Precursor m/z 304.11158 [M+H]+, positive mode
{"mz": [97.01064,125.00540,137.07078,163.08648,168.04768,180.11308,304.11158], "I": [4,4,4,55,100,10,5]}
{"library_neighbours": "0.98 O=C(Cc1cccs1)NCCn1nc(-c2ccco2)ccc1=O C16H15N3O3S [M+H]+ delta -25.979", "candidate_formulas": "C7H19ClFN7OS (-0.4 ppm), C15H17N3O2S (+0.5 ppm), C15H14F5N (-1.1 ppm), C12H21ClF3NS (+2.5 ppm); 22 CHNOPSFCl formulas within 5 ppm", "formula": "C15H17N3O2S", "fragments": "180.11308 C9H14N3O+, 168.04768 C8H10NOS+, 163.08648 C9H11N2O+, 137.07078 C7H9N2O+, 97.01064 C5H5S+", "smiles": "C1CCc2nn(CCNC(=O)Cc3cccs3)c(=O)cc21", "instrument": "Orbitrap ID-X", "collision_energy": "NCE 30"}
